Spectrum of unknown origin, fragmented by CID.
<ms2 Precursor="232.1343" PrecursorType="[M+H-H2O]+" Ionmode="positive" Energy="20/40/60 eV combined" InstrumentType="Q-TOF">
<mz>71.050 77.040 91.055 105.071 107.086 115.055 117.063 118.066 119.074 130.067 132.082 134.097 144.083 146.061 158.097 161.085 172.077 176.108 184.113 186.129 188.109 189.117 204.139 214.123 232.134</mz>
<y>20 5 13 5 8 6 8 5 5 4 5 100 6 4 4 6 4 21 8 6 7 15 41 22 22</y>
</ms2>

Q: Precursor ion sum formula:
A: C14H18NO2+
Q: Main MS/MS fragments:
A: 214.123 C14H16NO+, 204.139 C13H18NO+, 189.117 C12H15NO+, 184.113 C13H14N+, 176.108 C11H14NO+, 134.097 C9H12N+, 91.055 C7H7+, 71.050 C4H7O+
Q: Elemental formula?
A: C14H19NO3
Q: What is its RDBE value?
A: 6
Q: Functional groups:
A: amide; alcohol; benzene ring
Q: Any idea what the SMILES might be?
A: Cc1cc(C)c(NC(=O)C2CCCO2)cc1CO
Q: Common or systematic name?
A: (2S)-N-[5-(hydroxymethyl)-2,4-dimethylphenyl]oxolane-2-carboxamide
